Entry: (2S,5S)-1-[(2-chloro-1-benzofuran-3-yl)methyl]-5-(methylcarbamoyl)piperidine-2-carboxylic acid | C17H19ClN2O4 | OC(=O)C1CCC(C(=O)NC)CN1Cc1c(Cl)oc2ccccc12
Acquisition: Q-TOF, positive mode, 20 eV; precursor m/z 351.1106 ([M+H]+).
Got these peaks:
- +++ (above 30% of base peak): 141.1033 [C7H13N2O+], 165.0108 [C9H6ClO+], 315.1350 [C17H19N2O4+], 351.1118 [C17H20ClN2O4+]
- ++ (5-30%): 258.1134 [C15H16NO3+]
- + (below 5%): 205.0745, 297.1246 [C17H17N2O3+]
CCS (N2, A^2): 176.2
